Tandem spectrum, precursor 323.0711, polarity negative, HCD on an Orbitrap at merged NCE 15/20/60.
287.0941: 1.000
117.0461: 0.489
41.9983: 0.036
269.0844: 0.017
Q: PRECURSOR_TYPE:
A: [M+Cl]-
Q: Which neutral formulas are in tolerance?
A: C11H17ClF4N2 (+0.2 ppm), C17H12N4O (+2.0 ppm), C9H13F5N4O (+2.6 ppm), C10H22Cl2N2O3 (+3.3 ppm), C11H19F3O3S (+3.5 ppm); 19 CHNOPSFCl formulas within 5 ppm
Q: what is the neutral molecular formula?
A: C17H12N4O
Q: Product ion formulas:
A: 287.0941 C17H11N4O-, 117.0461 C7H5N2-, 41.9983 CNO-
Q: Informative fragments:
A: 41.9983 = cyanate
Q: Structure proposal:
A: O=C(Nc1cnc2ccccc2c1)c1ccc2nccn2c1
Q: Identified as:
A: N-(quinolin-3-yl)imidazo[1,2-a]pyridine-6-carboxamide
